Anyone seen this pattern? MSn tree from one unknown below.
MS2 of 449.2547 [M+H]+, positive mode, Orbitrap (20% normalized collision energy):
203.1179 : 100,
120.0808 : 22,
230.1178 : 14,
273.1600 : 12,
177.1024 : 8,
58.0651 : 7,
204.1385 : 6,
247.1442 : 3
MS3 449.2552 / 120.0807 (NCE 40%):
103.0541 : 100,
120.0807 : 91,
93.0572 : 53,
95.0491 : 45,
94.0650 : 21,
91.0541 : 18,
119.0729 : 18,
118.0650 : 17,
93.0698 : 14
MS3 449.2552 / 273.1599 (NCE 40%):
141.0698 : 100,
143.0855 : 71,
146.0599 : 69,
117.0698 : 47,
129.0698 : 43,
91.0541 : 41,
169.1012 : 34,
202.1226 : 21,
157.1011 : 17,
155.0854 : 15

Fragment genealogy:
C26H33N4O3+, minus C18H23N3O3 gives C8H10N+
C26H33N4O3+, minus C10H12N2O gives C16H21N2O2+
1. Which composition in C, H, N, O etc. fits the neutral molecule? C26H32N4O3
2. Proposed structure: CC(NC(=O)N1CC(c2ccccc2)C2COCCC21)c1ccc(NC(=O)NC2CC2)cc1
